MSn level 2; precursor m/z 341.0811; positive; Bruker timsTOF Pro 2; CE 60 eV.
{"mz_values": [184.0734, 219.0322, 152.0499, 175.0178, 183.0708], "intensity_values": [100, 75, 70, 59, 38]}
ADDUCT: [M+H]+
FORMULA: C17H13ClN4O2
SMILES: c1cc(-c2ccc(NC(=O)c3ccnnc3)nc2)cc(Cl)c1OC
